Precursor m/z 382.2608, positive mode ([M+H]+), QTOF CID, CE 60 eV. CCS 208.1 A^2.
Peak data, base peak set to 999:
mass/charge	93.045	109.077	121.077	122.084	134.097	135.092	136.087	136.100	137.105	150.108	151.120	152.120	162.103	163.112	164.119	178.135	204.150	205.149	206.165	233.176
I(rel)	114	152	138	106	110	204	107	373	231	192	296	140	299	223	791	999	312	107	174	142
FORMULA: C22H31N5O
SMILES: Cc1cc(N2CCN(CC(=O)Nc3cccc(C)c3C)CC2)nc(C(C)C)n1
